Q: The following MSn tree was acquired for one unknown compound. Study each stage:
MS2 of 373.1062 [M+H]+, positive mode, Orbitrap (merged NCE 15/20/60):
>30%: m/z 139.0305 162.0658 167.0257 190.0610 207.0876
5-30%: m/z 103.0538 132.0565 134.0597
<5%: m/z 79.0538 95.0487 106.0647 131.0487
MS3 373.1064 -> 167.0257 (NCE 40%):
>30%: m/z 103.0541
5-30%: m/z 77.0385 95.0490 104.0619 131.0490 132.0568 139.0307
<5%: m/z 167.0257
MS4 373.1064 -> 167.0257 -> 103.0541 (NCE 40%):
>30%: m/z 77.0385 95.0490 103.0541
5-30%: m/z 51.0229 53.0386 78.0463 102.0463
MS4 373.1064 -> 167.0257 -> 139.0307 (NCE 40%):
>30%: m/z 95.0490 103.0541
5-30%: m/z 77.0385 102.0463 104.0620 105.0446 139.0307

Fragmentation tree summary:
C18H18ClN4O3+ -(C9H10N4O2)-> C9H8ClO+ -(CHClO)-> C8H7+
C18H18ClN4O3+ -(C9H10N4O2)-> C9H8ClO+ -(CO)-> C8H8Cl+
Q: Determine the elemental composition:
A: C18H17ClN4O3
Q: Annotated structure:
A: Cc1nc2cc[nH]n2c(=O)c1CC(=O)NC1CCOc2c(Cl)cccc21
